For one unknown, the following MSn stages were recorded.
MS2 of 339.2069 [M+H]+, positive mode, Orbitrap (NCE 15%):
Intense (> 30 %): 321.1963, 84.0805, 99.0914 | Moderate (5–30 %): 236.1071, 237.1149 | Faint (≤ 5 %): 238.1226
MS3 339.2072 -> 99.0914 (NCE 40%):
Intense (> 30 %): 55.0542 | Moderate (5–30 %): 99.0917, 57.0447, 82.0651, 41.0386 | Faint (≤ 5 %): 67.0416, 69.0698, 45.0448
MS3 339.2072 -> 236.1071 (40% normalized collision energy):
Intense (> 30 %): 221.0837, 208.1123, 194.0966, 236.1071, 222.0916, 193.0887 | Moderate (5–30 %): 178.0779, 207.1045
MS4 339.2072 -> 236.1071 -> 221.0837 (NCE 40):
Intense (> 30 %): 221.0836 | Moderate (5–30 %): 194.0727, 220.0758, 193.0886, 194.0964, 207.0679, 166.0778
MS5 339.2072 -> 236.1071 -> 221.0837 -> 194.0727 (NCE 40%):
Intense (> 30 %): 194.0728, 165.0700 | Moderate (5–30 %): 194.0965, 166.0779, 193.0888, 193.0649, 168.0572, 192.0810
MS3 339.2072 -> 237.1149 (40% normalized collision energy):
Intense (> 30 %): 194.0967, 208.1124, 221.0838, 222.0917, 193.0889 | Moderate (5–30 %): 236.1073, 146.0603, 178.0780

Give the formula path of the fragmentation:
C21H27N2O2+ -(C16H16O2)-> C5H11N2+
C21H27N2O2+ -(C5H13NO)-> C16H14NO+ -(CH3)-> C15H11NO+ -(CHN)-> C14H10O+
C21H27N2O2+ -(C5H12NO)-> C16H15NO+
Question: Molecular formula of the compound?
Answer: C21H26N2O2
Question: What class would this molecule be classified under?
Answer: Benzenoids > Benzene and substituted derivatives > Diphenylmethanes
Question: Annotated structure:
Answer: Cc1cccc(C(O)(C(=O)NN2CCCCC2)c2cccc(C)c2)c1
